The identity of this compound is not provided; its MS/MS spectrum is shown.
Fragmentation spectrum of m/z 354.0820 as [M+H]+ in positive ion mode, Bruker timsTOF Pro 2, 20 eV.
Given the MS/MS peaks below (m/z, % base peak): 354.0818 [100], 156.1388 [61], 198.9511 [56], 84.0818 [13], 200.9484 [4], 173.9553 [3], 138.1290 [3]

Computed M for [M+H]+: 354.0820 - 1.0073 = 353.0747
The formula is C15H20BrN3O2 (+2.4 ppm, RDBE 7).
With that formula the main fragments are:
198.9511 C6H4BrN2O+, loss of C9H17NO
156.1388 C9H18NO+, loss of C6H3BrN2O
84.0818 C5H10N+, loss of C10H11BrN2O2; tetrahydropyridinium (piperidine type)
The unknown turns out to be N-(3-bromopyridin-4-yl)-4-cyclobutoxypiperidine-1-carboxamide; its formula is C15H20BrN3O2 and its SMILES is O=C(Nc1ccncc1Br)N1CCC(OC2CCC2)CC1.
A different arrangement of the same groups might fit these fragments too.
